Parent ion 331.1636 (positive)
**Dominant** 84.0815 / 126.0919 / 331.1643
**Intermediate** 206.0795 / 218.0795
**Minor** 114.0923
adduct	[M+H]+
candidate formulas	C16H21F3N2O2 (+2.5 ppm), C10H24ClFN6O3 (-5.8 ppm), C18H28ClFS (-6.4 ppm), C14H20F6N2 (+9.9 ppm); 47 CHNOPSFCl formulas within 10 ppm
formula	C16H21F3N2O2
smiles	C1CN(C(C)=O)CCC1Nc1cccc(OCC(F)(F)F)c1C
instrument	Bruker timsTOF Pro 2
collision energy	20 eV
ccs	174.7
